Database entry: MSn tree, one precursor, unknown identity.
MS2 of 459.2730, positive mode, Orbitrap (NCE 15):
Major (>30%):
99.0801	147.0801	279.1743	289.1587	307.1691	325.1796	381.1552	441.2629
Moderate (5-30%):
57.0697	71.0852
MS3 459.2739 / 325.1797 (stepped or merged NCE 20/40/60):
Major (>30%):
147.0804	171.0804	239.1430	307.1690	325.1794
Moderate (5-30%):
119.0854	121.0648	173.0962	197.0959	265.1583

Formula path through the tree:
C27H39O6+, minus C6H14O3 gives C21H25O3+
Q: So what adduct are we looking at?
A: [M+H]+
Q: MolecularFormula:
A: C27H38O6
Q: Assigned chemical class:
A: Steroids and steroid derivatives / Pregnane steroids
Q: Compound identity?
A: prednisolone tebutate
Q: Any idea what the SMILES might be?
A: CC(C)(C)CC(=O)OCC(=O)C1(O)CCC2C3CCC4=CC(=O)C=CC4(C)C3C(O)CC21C
